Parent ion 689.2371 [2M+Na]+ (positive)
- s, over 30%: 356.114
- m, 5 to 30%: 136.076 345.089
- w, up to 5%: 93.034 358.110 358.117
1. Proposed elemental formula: C17H20ClN3O2
2. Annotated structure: Cc1cn(C)nc1C(=O)NC1(Cc2ccc(Cl)cc2)CCOC1
3. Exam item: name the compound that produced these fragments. N-{3-[(4-chlorophenyl)methyl]oxolan-3-yl}-1,4-dimethyl-1H-pyrazole-3-carboxamide
4. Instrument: Bruker timsTOF Pro 2
5. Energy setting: 20/40/60 eV combined
6. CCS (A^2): 259.0
